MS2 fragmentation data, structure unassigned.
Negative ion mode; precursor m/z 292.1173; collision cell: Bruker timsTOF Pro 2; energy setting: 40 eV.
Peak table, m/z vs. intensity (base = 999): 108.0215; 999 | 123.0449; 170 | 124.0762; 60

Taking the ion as [M-H]-, the neutral mass is 292.1173 + 1.0073 = 293.1246 Da.
Accurate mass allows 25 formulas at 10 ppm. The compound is C15H19NO5 (-6.0 ppm, 7 rings plus double bonds).
So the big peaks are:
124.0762 C7H10NO-, loss of C8H8O4
123.0449 C7H7O2-, loss of C8H11NO3
108.0215 C6H4O2-, loss of C9H14NO3
On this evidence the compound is 1-[3-(2-methoxyphenoxy)propanoyl]pyrrolidine-3-carboxylic acid (C15H19NO5), SMILES COc1ccccc1OCCC(=O)N1CCC(C(=O)O)C1.
